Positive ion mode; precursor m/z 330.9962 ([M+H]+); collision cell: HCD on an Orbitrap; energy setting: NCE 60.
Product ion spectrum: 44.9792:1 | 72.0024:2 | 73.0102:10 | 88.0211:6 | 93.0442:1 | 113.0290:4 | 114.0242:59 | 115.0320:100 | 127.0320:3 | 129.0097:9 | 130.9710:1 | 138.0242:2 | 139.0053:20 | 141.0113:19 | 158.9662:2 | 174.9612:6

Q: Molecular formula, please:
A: C12H11ClN2O3S2
Q: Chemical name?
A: 2-[(4-chlorophenyl)sulfonyl]-N-(4-methyl-1,3-thiazol-2-yl)acetamide
Q: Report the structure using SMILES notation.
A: Cc1csc(NC(=O)CS(=O)(=O)c2ccc(Cl)cc2)n1
